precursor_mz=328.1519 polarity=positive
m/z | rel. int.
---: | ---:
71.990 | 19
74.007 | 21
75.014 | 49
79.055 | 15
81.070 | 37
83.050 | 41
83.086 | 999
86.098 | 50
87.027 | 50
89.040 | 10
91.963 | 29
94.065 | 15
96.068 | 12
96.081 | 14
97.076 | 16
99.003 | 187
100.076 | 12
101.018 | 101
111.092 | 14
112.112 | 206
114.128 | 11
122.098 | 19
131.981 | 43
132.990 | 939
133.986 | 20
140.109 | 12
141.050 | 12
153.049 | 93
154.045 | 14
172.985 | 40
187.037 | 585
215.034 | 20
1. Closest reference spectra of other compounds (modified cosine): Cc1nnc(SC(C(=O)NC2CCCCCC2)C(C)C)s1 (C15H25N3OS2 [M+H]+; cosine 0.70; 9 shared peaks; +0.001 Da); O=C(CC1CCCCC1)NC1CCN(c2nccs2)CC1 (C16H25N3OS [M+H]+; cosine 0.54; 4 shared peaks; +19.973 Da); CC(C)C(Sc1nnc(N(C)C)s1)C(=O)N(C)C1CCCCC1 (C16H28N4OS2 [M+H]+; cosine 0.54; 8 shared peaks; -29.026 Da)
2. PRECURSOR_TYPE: [M+H]+
3. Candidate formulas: C15H25N3OS2 (+2.2 ppm), C12H18FN7O3 (-2.7 ppm), C13H22N5O3P (-4.3 ppm); 40 CHNOPSFCl formulas within 10 ppm
4. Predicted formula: C15H25N3OS2
5. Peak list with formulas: 187.037 C7H11N2S2+; 132.990 C3H5N2S2+; 83.086 C6H11+
6. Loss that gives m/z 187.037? C8H15NO
7. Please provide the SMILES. Cc1nnc(SC(C(=O)N(C)C2CCCCC2)C(C)C)s1
8. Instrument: Bruker timsTOF Pro 2
9. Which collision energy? 60 eV
10. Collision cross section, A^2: 177.7
